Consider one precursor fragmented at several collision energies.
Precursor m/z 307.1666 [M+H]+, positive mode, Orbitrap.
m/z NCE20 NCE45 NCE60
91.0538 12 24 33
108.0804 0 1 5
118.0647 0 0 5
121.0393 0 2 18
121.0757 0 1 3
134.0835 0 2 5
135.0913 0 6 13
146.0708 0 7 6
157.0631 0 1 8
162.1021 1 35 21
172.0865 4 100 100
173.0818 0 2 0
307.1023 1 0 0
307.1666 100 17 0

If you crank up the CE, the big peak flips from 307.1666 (C17H19N6+) to 172.0865 (C10H10N3+).
fragments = 172.0865 C10H10N3+; 162.1021 C9H12N3+; 135.0913 C8H11N2+
formula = C17H18N6
smiles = C1(c2cc(N3CCN(c4cc(C#N)ccn4)CC3)ncn2)CC1
